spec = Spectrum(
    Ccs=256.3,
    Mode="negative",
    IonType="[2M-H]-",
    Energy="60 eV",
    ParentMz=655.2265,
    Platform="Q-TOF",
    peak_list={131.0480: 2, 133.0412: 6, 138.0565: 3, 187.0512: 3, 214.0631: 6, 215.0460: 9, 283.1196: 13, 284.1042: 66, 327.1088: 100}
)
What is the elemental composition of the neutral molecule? C16H16N4O4. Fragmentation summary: 284.1042 C15H14N3O3-, 283.1196 C15H15N4O2-, 215.0460 C11H7N2O3-, 214.0631 C11H8N3O2-, 138.0565 C7H8NO2-, 133.0412 C7H5N2O-. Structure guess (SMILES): O=C(Nc1ccc(-c2noc(=O)[nH]2)cc1)C1CC(=O)N(C2CC2)C1.
